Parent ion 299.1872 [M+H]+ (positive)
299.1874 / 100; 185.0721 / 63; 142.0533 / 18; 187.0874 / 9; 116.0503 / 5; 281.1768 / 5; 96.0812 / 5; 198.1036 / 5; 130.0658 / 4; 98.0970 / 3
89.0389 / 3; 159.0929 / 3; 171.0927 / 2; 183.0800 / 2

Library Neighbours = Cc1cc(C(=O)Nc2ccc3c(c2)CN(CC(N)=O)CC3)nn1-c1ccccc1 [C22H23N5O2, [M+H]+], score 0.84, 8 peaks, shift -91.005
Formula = C17H22N4O
Precursor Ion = C17H23N4O+
Fragments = 281.1768 C17H21N4+, 198.1036 C12H12N3+, 187.0874 C11H11N2O+, 185.0721 C11H9N2O+, 142.0533 C9H6N2+, 98.0970 C6H12N+, 96.0812 C6H10N+
Groups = amide; tertiary amine; benzene ring; pyrrolidine; pyrazole
Smiles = Cc1cc(C(=O)NCC2CCN(C)C2)nn1-c1ccccc1
Instrument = Bruker timsTOF Pro 2
Collision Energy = stepped 20/40/60 eV
Ccs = 178.6
